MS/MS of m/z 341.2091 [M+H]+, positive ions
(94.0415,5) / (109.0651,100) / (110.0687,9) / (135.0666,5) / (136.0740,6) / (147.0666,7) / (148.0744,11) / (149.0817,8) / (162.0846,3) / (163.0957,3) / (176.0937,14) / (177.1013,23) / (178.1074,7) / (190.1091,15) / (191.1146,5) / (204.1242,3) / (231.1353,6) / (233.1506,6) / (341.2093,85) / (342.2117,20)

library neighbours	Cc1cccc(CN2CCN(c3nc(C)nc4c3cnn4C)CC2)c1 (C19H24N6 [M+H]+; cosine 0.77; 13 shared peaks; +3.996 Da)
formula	C18H24N6O
fragments	190.1091 C9H12N5+, 177.1013 C10H13N2O+, 176.0937 C8H10N5+, 148.0744 C9H10NO+, 109.0651 C7H9O+
name	1-{1,6-dimethyl-1H-pyrazolo[3,4-d]pyrimidin-4-yl}-4-[(5-ethylfuran-2-yl)methyl]piperazine
smiles	n1cc2c(N3CCN(Cc4ccc(CC)o4)CC3)nc(C)nc2n1C
instrument	Bruker timsTOF Pro 2
collision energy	20/40/60 eV combined
ccs	189.6
